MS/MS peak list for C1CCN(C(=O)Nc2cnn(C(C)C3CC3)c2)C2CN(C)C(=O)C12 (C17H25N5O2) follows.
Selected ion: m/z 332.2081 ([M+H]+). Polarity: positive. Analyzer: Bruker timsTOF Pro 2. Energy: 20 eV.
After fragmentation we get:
s (> 30 %):
181.098 [C9H13N2O2+],264.146 [C12H18N5O2+]
m (5–30 %):
332.208 [C17H26N5O2+],155.118 [C8H15N2O+],178.098 [C9H12N3O+],153.103 [C8H13N2O+]
w (≤ 5 %):
69.071 [C5H9+]
